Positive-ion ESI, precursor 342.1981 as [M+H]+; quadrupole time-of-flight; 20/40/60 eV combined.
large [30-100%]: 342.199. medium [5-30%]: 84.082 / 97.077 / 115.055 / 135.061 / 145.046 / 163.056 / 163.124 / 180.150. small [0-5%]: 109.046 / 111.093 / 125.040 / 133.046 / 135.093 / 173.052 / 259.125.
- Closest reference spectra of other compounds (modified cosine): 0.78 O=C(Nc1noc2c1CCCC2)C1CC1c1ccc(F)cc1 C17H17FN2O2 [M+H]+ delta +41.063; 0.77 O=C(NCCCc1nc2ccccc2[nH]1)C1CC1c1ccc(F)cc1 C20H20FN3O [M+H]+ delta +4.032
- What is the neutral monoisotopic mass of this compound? 341.1903
- Candidate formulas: C12H26ClF2N7 (+0.6 ppm), C20H24FN3O (+1.4 ppm), C15H30F2NO3P (-6.8 ppm); 31 CHNOPSFCl formulas within 10 ppm
- Anyone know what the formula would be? C20H24FN3O
- Title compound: 2-(1-ethyl-1H-imidazol-2-yl)-1-[(1R,2R)-2-(4-fluorophenyl)cyclopropanecarbonyl]piperidine
- Which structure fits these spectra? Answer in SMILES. N1(C(=O)C2CC2c2ccc(F)cc2)CCCCC1c1nccn1CC
